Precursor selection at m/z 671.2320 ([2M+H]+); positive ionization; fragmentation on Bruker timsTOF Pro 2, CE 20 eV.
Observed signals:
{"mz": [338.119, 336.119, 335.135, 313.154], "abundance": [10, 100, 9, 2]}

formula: C13H19F2N3O3S
fragments: 336.119 C13H20F2N3O3S+
rdbe: 5
